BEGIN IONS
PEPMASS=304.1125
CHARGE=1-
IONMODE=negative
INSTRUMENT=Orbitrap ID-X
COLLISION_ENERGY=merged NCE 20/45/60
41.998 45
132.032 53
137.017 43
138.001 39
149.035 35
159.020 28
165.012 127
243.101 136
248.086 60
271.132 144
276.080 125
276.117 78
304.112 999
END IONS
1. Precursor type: [M-H]-
2. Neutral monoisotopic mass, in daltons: 305.1198
3. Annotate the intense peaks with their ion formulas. 271.132 C15H17N3O2-; 243.101 C13H13N3O2-; 165.012 C7H5N2OS-
4. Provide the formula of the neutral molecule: C15H19N3O2S
5. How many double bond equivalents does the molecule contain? 8
6. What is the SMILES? CCC1(CNC(=O)c2cnc3c(c2)NC(=O)CS3)CCC1
